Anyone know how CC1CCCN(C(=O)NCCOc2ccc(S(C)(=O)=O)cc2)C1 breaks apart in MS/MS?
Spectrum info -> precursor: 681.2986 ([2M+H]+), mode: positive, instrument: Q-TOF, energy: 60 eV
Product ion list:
#m/z	RelativeIntensity
83.0859	134
84.0804	52
98.0973	57
100.1128	291
126.0923	1000
169.1336	100
341.1528	71
